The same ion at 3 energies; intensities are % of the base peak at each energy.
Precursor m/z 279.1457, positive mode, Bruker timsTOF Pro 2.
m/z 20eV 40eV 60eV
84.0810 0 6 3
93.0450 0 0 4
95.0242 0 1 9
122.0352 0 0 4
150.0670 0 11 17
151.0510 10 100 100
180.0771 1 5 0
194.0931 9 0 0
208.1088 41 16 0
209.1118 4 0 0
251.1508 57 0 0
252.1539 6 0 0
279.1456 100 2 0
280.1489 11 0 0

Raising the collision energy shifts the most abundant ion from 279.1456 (C13H19N4O3+) to 151.0510 (C7H7N2O2+).
How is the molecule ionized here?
[M+H]+
From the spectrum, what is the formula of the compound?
C13H18N4O3
Translate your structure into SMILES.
CC1C(=O)NCCCN1C(=O)c1cc2n(n1)CCCO2
